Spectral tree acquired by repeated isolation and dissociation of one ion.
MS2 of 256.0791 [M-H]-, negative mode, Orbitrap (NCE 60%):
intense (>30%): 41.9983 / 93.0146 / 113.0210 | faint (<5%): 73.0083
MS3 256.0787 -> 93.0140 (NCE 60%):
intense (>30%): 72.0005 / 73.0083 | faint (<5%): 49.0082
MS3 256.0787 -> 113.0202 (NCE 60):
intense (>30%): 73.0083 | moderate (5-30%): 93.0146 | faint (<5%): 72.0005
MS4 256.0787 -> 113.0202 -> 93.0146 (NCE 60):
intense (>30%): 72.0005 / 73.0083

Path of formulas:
C12H12F2NO3- -(C6H10FNO3)-> C6H2F-
C12H12F2NO3- -(C6H9NO3)-> C6H3F2- -(FH)-> C6H2F-
{"formula": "C12H13F2NO3", "smiles": "O=C(O)CCCCNC(=O)c1cc(F)ccc1F"}
